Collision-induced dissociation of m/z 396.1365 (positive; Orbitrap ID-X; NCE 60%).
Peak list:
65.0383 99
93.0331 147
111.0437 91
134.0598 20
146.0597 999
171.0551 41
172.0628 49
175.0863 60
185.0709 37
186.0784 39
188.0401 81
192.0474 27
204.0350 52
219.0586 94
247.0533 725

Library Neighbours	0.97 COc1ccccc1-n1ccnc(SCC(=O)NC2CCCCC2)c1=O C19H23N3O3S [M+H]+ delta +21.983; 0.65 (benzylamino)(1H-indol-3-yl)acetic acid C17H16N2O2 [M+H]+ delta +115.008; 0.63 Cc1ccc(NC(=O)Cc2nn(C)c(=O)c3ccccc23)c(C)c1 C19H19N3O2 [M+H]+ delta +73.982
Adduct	[M+H]+
Neutral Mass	395.1304
Candidate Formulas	C15H22N7O2PS (-0.3 ppm), C21H21N3O3S (-2.9 ppm), C15H20F3N3O6 (-3.0 ppm), C19H20F3N3OS (+3.3 ppm), C16H24F2NO6P (-4.3 ppm); 75 CHNOPSFCl formulas within 5 ppm
Formula	C21H21N3O3S
Precursor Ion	C21H22N3O3S+
Groups	amide, methoxy, thioether, benzene ring
Smiles	COc1ccccc1-n1ccnc(SCC(=O)Nc2cc(C)ccc2C)c1=O
